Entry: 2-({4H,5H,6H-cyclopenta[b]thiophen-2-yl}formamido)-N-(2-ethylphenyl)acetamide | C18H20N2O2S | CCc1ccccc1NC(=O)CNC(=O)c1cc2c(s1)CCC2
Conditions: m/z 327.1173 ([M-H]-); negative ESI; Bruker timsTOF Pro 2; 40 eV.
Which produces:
m_z <- c(120.082, 121.012, 123.028, 134.007, 135.028, 175.087, 203.083, 206.027)
ab <- c(0.30, 0.06, 1.00, 0.04, 0.10, 0.13, 0.38, 0.06)
ion <- c("C8H10N-", "C7H5S-", "C7H7S-", "C7H4NS-", "C8H7S-", "C10H11N2O-", "C11H11N2O2-", "C10H8NO2S-")
CCS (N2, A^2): 184.8
